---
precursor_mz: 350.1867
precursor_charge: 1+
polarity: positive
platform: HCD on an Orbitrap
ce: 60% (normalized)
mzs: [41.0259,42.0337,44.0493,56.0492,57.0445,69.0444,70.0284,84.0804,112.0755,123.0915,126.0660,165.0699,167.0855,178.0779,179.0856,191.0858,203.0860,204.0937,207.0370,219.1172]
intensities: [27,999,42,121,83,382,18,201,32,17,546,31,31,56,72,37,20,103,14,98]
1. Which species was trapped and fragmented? [M+H]+
2. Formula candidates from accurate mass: C15H28ClF4NO (-0.4 ppm), C14H23N9S (-0.8 ppm), C21H23N3O2 (+1.1 ppm), C13H24F5N3O2 (+1.6 ppm), C16H23F4N3O (+4.9 ppm); 21 CHNOPSFCl formulas within 5 ppm
3. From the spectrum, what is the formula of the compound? C21H23N3O2
4. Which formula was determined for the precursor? C21H24N3O2+
5. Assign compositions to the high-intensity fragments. 126.0660 C5H8N3O+; 84.0804 C5H10N+; 69.0444 C3H5N2+; 56.0492 C3H6N+; 42.0337 C2H4N+
6. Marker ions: 84.0804 = tetrahydropyridinium (piperidine type)
7. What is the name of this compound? 4-{[1,1'-biphenyl]-4-yl}-1-[(3-methyl-1,2,4-oxadiazol-5-yl)methyl]piperidin-4-ol
8. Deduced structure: Cc1noc(CN2CCC(O)(c3ccc(-c4ccccc4)cc3)CC2)n1
